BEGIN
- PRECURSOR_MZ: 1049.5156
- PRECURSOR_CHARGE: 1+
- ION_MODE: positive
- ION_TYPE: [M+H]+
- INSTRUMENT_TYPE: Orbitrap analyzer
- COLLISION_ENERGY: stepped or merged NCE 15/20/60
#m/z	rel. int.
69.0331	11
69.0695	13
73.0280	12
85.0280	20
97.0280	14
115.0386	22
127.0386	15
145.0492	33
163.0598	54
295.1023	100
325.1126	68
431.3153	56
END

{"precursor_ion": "C50H81O23+", "fragments": "431.3153 C27H43O4+, 325.1126 C12H21O10+, 163.0598 C6H11O5+, 145.0492 C6H9O4+, 127.0386 C6H7O3+, 115.0386 C5H7O3+, 97.0280 C5H5O2+, 85.0280 C4H5O2+", "formula": "C50H80O23", "class": "Lipids and lipid-like molecules > Steroids and steroid derivatives", "smiles": "CC1CCC2(OC1)OC1CC3C4CCC5CC(OC6OC(CO)C(OC7OC(CO)C(O)C(OC8OCC(O)C(O)C8O)C7OC7OC(CO)C(O)C(O)C7O)C(O)C6O)CCC5(C)C4CC(=O)C3(C)C1C2C", "name": "Terrestrosin D", "reported_from": "Tribulus terrestris, Chlorophytum malayense, Hosta sieboldii and 3 more"}
